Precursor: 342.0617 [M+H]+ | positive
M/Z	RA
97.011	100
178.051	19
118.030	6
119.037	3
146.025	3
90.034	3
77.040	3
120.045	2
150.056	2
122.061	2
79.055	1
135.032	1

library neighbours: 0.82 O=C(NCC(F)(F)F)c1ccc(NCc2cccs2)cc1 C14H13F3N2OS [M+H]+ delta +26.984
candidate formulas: C11H12F4N3O3P (-2.4 ppm), C15H13F2NO4S (+3.2 ppm), C14H16Cl2F3NO (-4.9 ppm), C10H11F4N5O2S (-7.4 ppm); 100 CHNOPSFCl formulas within 10 ppm
formula: C15H13F2NO4S
smiles: C(F)(F)Oc1cc(C(=O)OC)ccc1NC(=O)Cc1ccsc1
instrument: Bruker timsTOF Pro 2
collision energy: 60 eV
ccs: 175.1
